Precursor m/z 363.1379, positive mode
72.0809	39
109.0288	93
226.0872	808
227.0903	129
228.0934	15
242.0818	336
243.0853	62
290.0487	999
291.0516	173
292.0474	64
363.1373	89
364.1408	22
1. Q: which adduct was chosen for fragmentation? [M+H]+
2. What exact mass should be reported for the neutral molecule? 362.1300
3. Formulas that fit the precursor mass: C16H16F2N6O2 (+0.9 ppm), C18H22N2O4S (+1.6 ppm), C19H15FN6O (+4.1 ppm); 104 CHNOPSFCl formulas within 10 ppm
4. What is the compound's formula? C18H22N2O4S
5. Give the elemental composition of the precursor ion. C18H23N2O4S+
6. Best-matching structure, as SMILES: CCN(CC)S(=O)(=O)c1ccc2c(c1)CCN2C(=O)c1occc1C
7. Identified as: N,N-diethyl-1-(3-methylfuran-2-carbonyl)-2,3-dihydro-1H-indole-5-sulfonamide
8. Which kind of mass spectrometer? Bruker timsTOF Pro 2
9. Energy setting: 20 eV
10. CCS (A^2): 187.0
